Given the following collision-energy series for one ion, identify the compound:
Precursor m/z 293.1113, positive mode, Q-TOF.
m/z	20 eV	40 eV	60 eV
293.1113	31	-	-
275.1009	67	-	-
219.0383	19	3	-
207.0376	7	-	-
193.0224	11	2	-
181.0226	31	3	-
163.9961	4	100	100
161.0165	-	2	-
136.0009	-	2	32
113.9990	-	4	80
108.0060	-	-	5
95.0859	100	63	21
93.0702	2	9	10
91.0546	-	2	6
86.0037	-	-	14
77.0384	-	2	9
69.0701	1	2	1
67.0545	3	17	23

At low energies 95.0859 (C7H11+) dominates the spectrum; 163.9961 (C5HF3NO2+) does so at high energies.
What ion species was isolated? [M+H]+. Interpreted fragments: 275.1009 C12H14F3N2O2+, 219.0383 C8H6F3N2O2+, 193.0224 C6H4F3N2O2+, 181.0226 C5H4F3N2O2+, 163.9961 C5HF3NO2+, 136.0009 C4HF3NO+, 95.0859 C7H11+, 93.0702 C7H9+. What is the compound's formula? C12H15F3N2O3. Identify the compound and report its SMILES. FC(F)(F)c1ocnc1C(=O)NCC1CCC(C)(C)O1. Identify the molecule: N-[(5,5-dimethyloxolan-2-yl)methyl]-5-(trifluoromethyl)-1,3-oxazole-4-carboxamide.
